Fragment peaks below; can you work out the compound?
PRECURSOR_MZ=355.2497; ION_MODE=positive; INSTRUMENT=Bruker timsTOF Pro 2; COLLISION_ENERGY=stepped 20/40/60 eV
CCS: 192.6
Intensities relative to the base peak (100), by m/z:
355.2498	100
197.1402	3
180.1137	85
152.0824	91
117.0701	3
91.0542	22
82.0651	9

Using [M+H]+, the arithmetic 355.2497 - 1.0073 gives 354.2424 Da for M.
Even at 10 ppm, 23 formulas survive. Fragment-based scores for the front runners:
C13H32ClFN8 +0.5 ppm, 82%
C21H30N4O +1.3 ppm, 100%
C18H31FN4O2 -1.9 ppm, 100%
C14H27FN10 +5.7 ppm, 16%
C18H34N4OS -8.2 ppm, 100%
Rather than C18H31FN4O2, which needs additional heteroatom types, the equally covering C21H30N4O is selected (+1.3 ppm, RDBE 9).
Assigned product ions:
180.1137 C9H14N3O+, loss of C12H17N
152.0824 C7H10N3O+, loss of C14H21N
117.0701 C9H9+, loss of C12H22N4O
91.0542 C7H7+, loss of C14H24N4O; benzyl/tropylium
82.0651 C5H8N+, loss of C16H23N3O
Which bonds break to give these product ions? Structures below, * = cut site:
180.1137 *CCCn1nc2n(c1=O)CCCC2
152.0824 *Cn1nc2n(c1=O)CCCC2
91.0542 *C(*)c1ccccc1
The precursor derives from 2-{3-[(4-phenylcyclohexyl)amino]propyl}-2H,3H,5H,6H,7H,8H-[1,2,4]triazolo[4,3-a]pyridin-3-one (C21H30N4O), SMILES C1CC(NCCCn2nc3n(c2=O)CCCC3)CCC1c1ccccc1.
